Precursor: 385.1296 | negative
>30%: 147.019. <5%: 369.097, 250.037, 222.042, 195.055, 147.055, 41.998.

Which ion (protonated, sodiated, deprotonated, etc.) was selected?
[M-H]-
Neutral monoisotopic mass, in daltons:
386.1379
From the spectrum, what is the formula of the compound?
C22H18N4O3
Fragment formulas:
369.097 C21H13N4O3-, 147.019 C7H3N2O2-
What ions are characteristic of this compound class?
41.998 = cyanate
How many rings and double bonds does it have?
16
Enter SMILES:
CN(C)c1ccc(NC(=O)c2cccc(N3C(=O)c4cccnc4C3=O)c2)cc1
Instrument:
Orbitrap ID-X
Collision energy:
NCE 60%
